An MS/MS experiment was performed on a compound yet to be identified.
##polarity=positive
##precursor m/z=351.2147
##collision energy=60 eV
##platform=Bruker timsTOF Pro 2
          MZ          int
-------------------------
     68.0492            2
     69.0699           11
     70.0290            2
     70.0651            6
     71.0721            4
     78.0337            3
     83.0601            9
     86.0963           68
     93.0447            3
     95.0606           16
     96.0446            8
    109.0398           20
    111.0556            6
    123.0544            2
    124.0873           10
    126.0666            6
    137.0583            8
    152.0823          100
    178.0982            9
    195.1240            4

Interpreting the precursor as [M+H]+ gives M = 351.2147 - 1.0073, i.e. 350.2074 Da.
Of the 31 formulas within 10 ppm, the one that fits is C16H26N6O3 (+2.2 ppm, RDBE 7).
My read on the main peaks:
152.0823 C7H10N3O+, loss of C9H17N3O2
109.0398 C5H5N2O+, loss of C11H22N4O2
95.0606 C5H7N2+, loss of C11H20N4O3
86.0963 C5H12N+, loss of C11H15N5O3
69.0699 C5H9+, loss of C11H18N6O3
Observed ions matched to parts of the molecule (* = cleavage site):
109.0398 *c1nccc(OC)n1
86.0963 *NC(*)C(C)(C)C
69.0699 *C(*)C(C)(C)C
Hence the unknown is COc1ccnc(N2CCN(C(=O)C(NC(N)=O)C(C)(C)C)CC2)n1, corresponding to C16H26N6O3.
